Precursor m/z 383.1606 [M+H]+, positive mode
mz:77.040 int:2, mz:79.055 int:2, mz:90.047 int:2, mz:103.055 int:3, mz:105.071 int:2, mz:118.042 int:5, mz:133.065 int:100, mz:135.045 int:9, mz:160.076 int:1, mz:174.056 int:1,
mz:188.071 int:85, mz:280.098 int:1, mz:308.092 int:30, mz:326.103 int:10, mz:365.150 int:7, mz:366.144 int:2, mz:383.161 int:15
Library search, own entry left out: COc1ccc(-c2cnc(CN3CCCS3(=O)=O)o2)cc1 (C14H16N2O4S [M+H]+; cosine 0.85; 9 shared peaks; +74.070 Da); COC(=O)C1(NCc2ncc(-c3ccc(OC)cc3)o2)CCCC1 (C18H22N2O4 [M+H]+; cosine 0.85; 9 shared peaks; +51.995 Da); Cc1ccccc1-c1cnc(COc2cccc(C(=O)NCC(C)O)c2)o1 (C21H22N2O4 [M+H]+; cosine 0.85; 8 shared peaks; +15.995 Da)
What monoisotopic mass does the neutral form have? 382.1529
Formulas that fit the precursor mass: C14H22N8O3S (-0.6 ppm), C21H22N2O5 (+1.2 ppm), C14H19F5N6O (-1.9 ppm), C20H27ClO5 (-3.6 ppm), C10H24ClN10O2P (+6.1 ppm); 110 CHNOPSFCl formulas within 10 ppm
Formula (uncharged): C21H22N2O5
Identify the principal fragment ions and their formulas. 365.150 C21H21N2O4+, 308.092 C18H14NO4+, 188.071 C11H10NO2+, 135.045 C8H7O2+, 118.042 C8H6O+
Which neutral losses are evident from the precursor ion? H2O (water) to 365.150
Proposed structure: COc1ccc(-c2cnc(COc3cccc(C(=O)NCC(C)O)c3)o2)cc1
Instrument: Bruker timsTOF Pro 2
Which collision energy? stepped 20/40/60 eV
CCS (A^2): 197.3
